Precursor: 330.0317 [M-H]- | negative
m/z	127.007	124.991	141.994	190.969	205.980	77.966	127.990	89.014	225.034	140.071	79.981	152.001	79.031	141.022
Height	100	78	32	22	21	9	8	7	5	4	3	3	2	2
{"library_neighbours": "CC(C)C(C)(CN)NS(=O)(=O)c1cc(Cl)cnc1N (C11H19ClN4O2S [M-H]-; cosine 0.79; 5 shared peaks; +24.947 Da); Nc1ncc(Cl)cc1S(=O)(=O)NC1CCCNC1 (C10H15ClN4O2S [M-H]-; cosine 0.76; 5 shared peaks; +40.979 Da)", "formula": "C12H14ClN3O4S", "fragments": "205.980 C5H5ClN3O2S-, 190.969 C5H4ClN2O2S-, 140.071 C7H10NO2-, 127.007 C5H4ClN2-, 124.991 C5H2ClN2-, 89.014 C5HN2-, 79.981 H2NO2S-, 77.966 NO2S-", "smiles": "Nc1ncc(Cl)cc1S(=O)(=O)N1C2CCC1C(C(=O)O)C2", "instrument": "Bruker timsTOF Pro 2", "collision_energy": "60 eV", "ccs": "168.9"}
